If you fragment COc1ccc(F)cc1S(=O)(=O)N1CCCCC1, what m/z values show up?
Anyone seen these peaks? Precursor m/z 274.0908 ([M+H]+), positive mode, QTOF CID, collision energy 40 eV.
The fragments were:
Faint (<5%):
75.023 [C6H3+] 110.017 [C6H3FO+] 123.036 [C3H9NO2S+] 141.035 189.002 [C7H6FO3S+]
Moderate (5-30%):
77.039 97.045 [C6H6F+] 113.040 [C6H6FO+]
Intense (>30%):
84.081 [C5H10N+] 95.030 [C6H4F+]
CCS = 151.6
